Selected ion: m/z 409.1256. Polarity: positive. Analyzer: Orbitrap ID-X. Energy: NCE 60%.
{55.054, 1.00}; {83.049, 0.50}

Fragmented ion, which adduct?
[M+Na]+
Mass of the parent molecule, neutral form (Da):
386.1366
Possible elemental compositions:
C21H22O7 (-0.4 ppm), C18H22F3N2O2P (-1.9 ppm), C16H22F4O6 (+2.9 ppm), C11H24Cl2N8O3 (+4.0 ppm); 64 CHNOPSFCl formulas within 5 ppm
Which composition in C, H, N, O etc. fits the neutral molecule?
C21H22O7
Q: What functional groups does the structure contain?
ester, alcohol, benzene ring, furan
Assigned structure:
CC=C(C)C(=O)OC(C)(C)C(O)COc1c2occc2cc2ccc(=O)oc12
